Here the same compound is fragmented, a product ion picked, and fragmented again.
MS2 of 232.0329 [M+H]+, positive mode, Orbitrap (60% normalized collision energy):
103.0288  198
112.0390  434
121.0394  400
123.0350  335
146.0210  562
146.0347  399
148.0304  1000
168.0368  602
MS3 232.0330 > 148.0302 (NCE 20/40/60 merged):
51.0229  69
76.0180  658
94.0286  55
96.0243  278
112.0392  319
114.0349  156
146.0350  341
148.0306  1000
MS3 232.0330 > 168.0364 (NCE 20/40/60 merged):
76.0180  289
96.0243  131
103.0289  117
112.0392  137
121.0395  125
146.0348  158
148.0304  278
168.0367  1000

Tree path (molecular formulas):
C8H5F3N3O2+ -(CH2F2O2)-> C7H3FN3+
C8H5F3N3O2+ -(CHFO2)-> C7H4F2N3+
Q: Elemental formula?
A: C8H4F3N3O2
Q: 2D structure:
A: O=C(O)c1nnc2c(C(F)(F)F)cccn12
